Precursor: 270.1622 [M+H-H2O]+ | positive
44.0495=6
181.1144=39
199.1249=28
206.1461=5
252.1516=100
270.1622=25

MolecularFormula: C11H22BN3O5. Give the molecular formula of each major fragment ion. 252.1516 C11H19BN3O3+, 199.1249 C8H16BN2O3+, 181.1144 C8H14BN2O2+. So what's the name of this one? Numidargistat. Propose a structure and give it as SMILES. O=C(C(C)N)N1CC(CCCB(O)O)C(N)(C(=O)O)C1. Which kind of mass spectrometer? Orbitrap ID-X. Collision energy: 20% (normalized).
